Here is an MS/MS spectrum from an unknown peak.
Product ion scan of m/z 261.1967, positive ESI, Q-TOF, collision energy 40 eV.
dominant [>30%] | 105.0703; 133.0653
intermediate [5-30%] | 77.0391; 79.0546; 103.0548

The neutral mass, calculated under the [M+H]+ assumption, is 261.1967 - 1.0073 = 260.1894 Da.
Q: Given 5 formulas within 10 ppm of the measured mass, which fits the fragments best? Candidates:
C16H24N2O +2.2 ppm, 100%
C14H29O2P -4.2 ppm, 0%
C9H21FN8 +8.1 ppm, 58%
On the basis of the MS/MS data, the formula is C16H24N2O (+2.2 ppm; 6 rings and double bonds).
Assigned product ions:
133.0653 C9H9O+, loss of C7H16N2
105.0703 C8H9+, loss of C8H16N2O
103.0548 C8H7+, loss of C8H18N2O
79.0546 C6H7+, loss of C10H18N2O
77.0391 C6H5+, loss of C10H20N2O; phenyl
Structural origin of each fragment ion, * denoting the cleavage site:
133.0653 *C(=O)c1ccc(C)cc1C
105.0703 *c1ccc(C)cc1C
103.0548 *c1ccc(C)cc1C
The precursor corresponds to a C16H24N2O species with structure CNCC1CCCN(C(=O)c2ccc(C)cc2C)C1.
